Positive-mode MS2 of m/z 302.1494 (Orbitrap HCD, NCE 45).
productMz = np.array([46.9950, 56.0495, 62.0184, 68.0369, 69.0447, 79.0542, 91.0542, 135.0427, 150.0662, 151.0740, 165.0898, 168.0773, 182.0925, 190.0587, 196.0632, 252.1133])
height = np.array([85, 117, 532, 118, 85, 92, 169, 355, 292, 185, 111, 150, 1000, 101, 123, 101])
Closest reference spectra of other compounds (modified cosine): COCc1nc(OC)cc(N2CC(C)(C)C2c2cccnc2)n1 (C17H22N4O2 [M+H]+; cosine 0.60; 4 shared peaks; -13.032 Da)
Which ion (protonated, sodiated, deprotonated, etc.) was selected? [M+H]+
What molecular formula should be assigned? C16H19N3O3
Proposed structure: COCc1nc(OC)cc(N2CC(O)(c3ccccc3)C2)n1
